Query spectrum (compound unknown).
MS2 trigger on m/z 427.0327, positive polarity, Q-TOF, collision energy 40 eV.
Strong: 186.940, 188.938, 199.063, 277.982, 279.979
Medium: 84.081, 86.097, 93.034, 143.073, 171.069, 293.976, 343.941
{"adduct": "[M+H]+", "formula": "C17H19BrN2O4S", "smiles": "Cc1cc(Br)oc1C(=O)Nc1ccc(S(=O)(=O)N2CCCCC2)cc1"}
